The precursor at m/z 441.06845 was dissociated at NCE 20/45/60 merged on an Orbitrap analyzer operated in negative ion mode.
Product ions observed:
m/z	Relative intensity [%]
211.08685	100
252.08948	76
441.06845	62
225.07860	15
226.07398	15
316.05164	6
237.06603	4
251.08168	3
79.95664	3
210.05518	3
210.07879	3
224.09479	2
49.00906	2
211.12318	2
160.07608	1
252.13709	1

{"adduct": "[M-H]-", "fragments": "252.08948 C15H12N2O2-; 251.08168 C15H11N2O2-; 237.06603 C14H9N2O2-; 211.08685 C13H11N2O-", "formula": "C22H19ClN2O4S", "rdbe": "14", "smiles": "Cc1ccc2c(c1)N(C)C(=O)c1cc(NS(=O)(=O)Cc3ccccc3Cl)ccc1O2"}
